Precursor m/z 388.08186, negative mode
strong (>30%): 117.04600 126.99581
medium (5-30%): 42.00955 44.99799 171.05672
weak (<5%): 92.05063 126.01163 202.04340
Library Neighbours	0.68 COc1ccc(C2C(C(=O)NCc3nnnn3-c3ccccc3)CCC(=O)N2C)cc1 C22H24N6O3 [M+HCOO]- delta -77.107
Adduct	[M+HCOO]-
Candidate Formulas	C16H14ClN5O2 (+0.2 ppm), C9H19ClF4N3O2P (-0.9 ppm), C13H14F5NO4 (-1.9 ppm), C10H15F2N3O8 (+2.7 ppm); 41 CHNOPSFCl formulas within 5 ppm
Formula	C16H14ClN5O2
Groups	amide; benzene ring; aryl chloride
Smiles	O=C(COc1ccc(Cl)cc1)NCc1nnnn1-c1ccccc1
Instrument	Orbitrap ID-X
Collision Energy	NCE 60
